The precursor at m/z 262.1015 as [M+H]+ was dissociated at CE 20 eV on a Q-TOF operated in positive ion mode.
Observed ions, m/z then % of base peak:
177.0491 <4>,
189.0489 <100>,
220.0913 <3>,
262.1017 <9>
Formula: C13H15N3OS
Precursor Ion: C13H16N3OS+
Smiles: CC(=O)N(C)CCc1nc(-c2ccccn2)cs1
